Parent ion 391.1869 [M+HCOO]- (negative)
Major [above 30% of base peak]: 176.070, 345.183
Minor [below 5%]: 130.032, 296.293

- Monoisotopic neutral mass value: 346.1893
- Assigned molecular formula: C19H26N2O4
- Which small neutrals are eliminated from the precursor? CH2O2 (formic acid from the adduct) to 345.183
- Degree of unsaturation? 8
- Substructures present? amide, lactam, alcohol, methoxy, benzene ring
- Inferred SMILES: COc1cccc(C2(CNC(=O)CN3CCCCC(O)C3=O)CC2)c1
- MS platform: Bruker timsTOF Pro 2
- CE: 20 eV
- Collision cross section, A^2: 203.7
